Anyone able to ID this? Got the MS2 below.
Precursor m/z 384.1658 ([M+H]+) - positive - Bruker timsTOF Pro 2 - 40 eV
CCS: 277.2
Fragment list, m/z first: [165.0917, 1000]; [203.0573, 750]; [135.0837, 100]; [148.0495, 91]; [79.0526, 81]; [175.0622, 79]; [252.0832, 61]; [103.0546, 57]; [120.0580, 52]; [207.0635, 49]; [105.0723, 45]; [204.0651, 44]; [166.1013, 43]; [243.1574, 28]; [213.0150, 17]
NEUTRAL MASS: 383.1594
PRECURSOR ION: C19H22N5O4+
FRAGMENTS: 203.0573 C9H7N4O2+, 175.0622 C8H7N4O+, 166.1013 C10H14O2+, 165.0917 C10H13O2+, 120.0580 C6H6N3+, 105.0723 C8H9+, 103.0546 C8H7+
FORMULA: C19H21N5O4
RDBE: 12
GROUPS: amide; methoxy; benzene ring; pyrazole
NAME: N-[1-(2,4-dimethoxyphenyl)ethyl]-5-methyl-1-(6-oxo-1,6-dihydropyridazin-3-yl)-1H-pyrazole-4-carboxamide
SMILES: COc1ccc(C(C)NC(=O)c2cnn(-c3ccc(=O)[nH]n3)c2C)c(OC)c1
